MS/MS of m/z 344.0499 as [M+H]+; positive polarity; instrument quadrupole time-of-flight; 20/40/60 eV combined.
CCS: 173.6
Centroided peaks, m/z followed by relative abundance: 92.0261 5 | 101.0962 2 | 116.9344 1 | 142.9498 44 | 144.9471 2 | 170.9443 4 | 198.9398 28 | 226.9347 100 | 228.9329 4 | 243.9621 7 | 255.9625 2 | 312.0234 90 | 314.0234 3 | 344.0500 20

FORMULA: C14H18BrNO4
SMILES: COCC(NC(=O)c1cc(Br)cc(C(=O)O)c1)C(C)C
